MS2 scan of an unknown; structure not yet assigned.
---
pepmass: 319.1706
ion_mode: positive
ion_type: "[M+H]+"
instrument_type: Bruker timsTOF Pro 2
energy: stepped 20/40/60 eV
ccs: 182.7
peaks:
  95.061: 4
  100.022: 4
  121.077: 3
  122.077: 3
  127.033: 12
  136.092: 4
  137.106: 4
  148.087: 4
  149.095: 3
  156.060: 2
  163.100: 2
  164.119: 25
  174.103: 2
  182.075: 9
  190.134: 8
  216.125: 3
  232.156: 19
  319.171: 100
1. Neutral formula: C15H22N6S
2. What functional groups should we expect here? aniline nitrogen, piperazine, pyrimidine
3. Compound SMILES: CCc1nsc(N2CCN(c3ccnc(C(C)C)n3)CC2)n1
